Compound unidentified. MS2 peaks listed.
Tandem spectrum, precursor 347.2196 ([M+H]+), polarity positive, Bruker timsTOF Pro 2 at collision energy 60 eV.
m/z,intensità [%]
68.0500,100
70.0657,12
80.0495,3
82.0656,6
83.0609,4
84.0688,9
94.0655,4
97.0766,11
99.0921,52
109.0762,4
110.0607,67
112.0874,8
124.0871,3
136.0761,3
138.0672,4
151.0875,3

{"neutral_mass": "346.2117", "precursor_ion": "C17H27N6O2+", "formula": "C17H26N6O2", "rdbe": "8", "groups": "amide, tertiary amine, piperazine, pyrazole", "smiles": "Cc1cc(NC(=O)CN2CCN(Cc3c(C)noc3C)CC2)n(C)n1", "name": "2-{4-[(3,5-dimethyl-1,2-oxazol-4-yl)methyl]piperazin-1-yl}-N-(1,3-dimethyl-1H-pyrazol-5-yl)acetamide"}
